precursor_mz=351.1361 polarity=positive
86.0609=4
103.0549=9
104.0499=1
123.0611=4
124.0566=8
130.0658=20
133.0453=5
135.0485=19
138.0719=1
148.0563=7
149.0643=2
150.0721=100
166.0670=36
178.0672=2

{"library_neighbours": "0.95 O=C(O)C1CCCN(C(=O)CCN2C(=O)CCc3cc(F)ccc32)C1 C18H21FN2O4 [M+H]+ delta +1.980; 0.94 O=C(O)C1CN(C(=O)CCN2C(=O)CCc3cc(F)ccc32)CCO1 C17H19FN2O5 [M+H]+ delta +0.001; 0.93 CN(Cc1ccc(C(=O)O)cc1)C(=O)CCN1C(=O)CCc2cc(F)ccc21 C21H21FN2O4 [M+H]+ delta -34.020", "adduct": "[M+H]+", "formula": "C17H19FN2O5", "groups": "carboxylic acid; amide; lactam; benzene ring; morpholine; aryl fluoride", "smiles": "O=C(O)C1COCCN1C(=O)CCN1C(=O)CCc2cc(F)ccc21", "instrument": "Bruker timsTOF Pro 2", "collision_energy": "60 eV", "ccs": "178.1"}
